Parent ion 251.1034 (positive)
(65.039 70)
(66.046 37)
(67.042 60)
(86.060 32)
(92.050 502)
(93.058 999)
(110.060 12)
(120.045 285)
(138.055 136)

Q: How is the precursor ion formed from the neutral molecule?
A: [M+H]+
Q: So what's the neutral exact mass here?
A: 250.0954
Q: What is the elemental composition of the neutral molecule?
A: C12H14N2O4
Q: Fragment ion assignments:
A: 120.045 C7H6NO+; 93.058 C6H7N+; 92.050 C6H6N+
Q: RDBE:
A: 7
Q: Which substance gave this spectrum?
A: 4-[2-(pyridin-3-yl)acetyl]morpholine-3-carboxylic acid
Q: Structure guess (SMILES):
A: C1OCCN(C(=O)Cc2cccnc2)C1C(=O)O
Q: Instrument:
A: Bruker timsTOF Pro 2
Q: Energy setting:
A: 60 eV
Q: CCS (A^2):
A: 156.7
